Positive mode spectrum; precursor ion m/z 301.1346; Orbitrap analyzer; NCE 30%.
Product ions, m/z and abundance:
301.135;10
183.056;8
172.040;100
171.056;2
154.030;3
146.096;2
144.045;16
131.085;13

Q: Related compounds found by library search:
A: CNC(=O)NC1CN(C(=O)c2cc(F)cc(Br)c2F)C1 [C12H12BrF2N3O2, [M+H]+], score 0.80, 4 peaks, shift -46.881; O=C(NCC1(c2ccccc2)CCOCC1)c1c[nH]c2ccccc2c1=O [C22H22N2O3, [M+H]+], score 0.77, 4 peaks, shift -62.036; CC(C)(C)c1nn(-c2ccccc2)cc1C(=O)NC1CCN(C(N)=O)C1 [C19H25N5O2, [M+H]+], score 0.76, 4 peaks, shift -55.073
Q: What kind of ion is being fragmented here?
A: [M+H]+
Q: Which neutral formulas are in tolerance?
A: C10H25N2O4PS (+0.2 ppm), C17H17FN2O2 (-0.3 ppm), C18H21O2P (-2.0 ppm); 19 CHNOPSFCl formulas within 5 ppm
Q: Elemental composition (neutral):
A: C17H17FN2O2
Q: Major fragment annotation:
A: 183.056 C8H8FN2O2+; 172.040 C10H6NO2+; 131.085 C10H11+
Q: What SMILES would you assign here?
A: c1c(OC)cnc(C(=O)N2CCC(c3ccccc3)C2)c1F
